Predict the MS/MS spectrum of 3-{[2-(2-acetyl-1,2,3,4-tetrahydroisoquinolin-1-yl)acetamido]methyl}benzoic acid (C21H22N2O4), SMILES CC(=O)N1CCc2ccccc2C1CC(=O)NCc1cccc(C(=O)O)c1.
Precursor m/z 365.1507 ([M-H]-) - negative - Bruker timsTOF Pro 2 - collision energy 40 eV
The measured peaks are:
data:
  - [104.0508, 14.4]
  - [132.0456, 6.5]
  - [143.0496, 3.5]
  - [148.0771, 100.0]
  - [188.1071, 6.6]
Collision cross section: 186.7
